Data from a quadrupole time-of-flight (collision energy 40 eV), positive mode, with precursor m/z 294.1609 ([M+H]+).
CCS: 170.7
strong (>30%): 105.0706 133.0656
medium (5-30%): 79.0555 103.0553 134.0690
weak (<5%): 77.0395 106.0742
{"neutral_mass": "293.1528", "formula": "C18H19N3O", "rdbe": "11", "smiles": "Cc1ccc(C(=O)N(CCC#N)Cc2ccccn2)cc1C"}
